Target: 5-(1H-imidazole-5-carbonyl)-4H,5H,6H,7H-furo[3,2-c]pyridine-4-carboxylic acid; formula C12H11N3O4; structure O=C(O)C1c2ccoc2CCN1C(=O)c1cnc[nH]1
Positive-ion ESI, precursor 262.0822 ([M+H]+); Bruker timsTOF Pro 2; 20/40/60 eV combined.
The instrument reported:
Peak m/z	77.0393	94.0662	95.0243	105.0344	122.0609	123.0451	124.0515	139.0404	151.0400	168.0664	216.0777	262.0832
Abundance	5.3	4.1	100.0	5.3	29.0	4.8	16.9	2.9	20.2	16.4	21.7	7.4
